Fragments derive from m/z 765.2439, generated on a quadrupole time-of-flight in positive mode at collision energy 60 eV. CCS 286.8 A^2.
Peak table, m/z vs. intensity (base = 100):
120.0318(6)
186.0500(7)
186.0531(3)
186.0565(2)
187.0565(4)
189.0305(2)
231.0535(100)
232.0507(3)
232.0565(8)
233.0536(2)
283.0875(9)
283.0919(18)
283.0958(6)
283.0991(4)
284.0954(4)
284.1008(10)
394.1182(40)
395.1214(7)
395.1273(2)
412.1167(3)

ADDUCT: [2M+Na]+
FORMULA: C19H18FN3O4
FRAGMENTS: 284.1008 C13H15N3NaO3+
GROUPS: amide, benzene ring, aryl fluoride
SMILES: CCOc1ccc(-c2nonc2NC(=O)C(C)Oc2ccccc2F)cc1
